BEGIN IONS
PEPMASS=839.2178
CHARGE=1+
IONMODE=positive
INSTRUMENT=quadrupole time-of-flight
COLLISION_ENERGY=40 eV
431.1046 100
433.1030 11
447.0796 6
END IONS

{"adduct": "[2M+Na]+", "formula": "C22H20N2O4S", "precursor_ion": "C44H40N4NaO8S2+"}
